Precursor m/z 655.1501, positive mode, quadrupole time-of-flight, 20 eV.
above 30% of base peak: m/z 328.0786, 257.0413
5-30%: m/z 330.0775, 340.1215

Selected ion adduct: [2M+H]+
Elemental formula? C13H17N3O3S2
Which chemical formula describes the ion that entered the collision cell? C26H35N6O6S4+
Any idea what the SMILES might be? CCNC(=O)NCCNS(=O)(=O)c1csc2ccccc12
